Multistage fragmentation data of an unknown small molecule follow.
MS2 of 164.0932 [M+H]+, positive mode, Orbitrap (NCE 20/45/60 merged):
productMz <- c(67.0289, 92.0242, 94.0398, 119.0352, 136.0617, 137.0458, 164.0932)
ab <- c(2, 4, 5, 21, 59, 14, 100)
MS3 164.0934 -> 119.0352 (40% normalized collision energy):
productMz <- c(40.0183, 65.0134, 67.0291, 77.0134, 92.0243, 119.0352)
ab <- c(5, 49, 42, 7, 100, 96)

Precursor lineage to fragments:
C7H10N5+ -(C2H7N)-> C5H3N4+
Question: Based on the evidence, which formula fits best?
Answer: C7H9N5
Question: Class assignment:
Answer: Organoheterocyclic compounds > Imidazopyrimidines > Purines and purine derivatives
Question: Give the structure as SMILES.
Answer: CCn1cnc2c(N)ncnc21
Question: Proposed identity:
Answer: 9-Ethyladenine
